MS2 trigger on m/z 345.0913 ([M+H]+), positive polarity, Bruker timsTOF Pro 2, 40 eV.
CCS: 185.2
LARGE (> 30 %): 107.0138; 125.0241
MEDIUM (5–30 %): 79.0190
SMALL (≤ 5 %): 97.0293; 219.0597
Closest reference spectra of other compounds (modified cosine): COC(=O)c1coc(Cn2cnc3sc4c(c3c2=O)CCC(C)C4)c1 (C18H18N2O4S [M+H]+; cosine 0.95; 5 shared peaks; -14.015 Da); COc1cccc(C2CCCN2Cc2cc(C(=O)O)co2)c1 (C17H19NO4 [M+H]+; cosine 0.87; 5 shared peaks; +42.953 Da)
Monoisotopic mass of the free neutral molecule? 344.0831
Neutral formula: C17H16N2O4S
Assign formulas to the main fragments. 125.0241 C6H5O3+; 107.0138 C6H3O2+; 79.0190 C5H3O+
Substructures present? carboxylic acid, furan, thiophene, pyrimidine
Structure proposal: CC1CCc2c(sc3ncn(Cc4cc(C(=O)O)co4)c(=O)c23)C1
